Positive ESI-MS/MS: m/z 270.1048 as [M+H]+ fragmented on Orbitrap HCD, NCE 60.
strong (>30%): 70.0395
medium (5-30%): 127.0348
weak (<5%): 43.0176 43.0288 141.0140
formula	C12H13F2N3O2
groups	alcohol, benzene ring, aryl fluoride
smiles	n1(CC(O)(c2ccc(F)cc2F)C(C)O)cncn1
